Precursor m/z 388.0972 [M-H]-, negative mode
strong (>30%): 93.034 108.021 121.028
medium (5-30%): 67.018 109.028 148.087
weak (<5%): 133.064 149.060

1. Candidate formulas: C18H19N3O5S (-0.2 ppm), C19H12FN7O2 (+2.1 ppm), C10H18ClF6N5O2 (-2.2 ppm); 77 CHNOPSFCl formulas within 5 ppm
2. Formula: C18H19N3O5S
3. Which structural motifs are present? amide; aniline nitrogen; sulfonamide; benzene ring
4. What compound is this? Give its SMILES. c12ccccc1OC(C(=O)Nc1ccc3c(c1)N(C)S(=O)(=O)N3C)C(C)O2
5. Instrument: Orbitrap ID-X
6. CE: NCE 60
